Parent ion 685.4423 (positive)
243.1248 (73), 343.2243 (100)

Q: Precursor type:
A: [2M+H]+
Q: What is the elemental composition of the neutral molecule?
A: C18H26N6O
Q: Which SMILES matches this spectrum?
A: Cc1cc(C)nc(-n2cc(C(=O)N3CCCNCC3)c(C(C)C)n2)n1
Q: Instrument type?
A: Bruker timsTOF Pro 2
Q: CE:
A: 20/40/60 eV combined
Q: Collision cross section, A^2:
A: 267.7
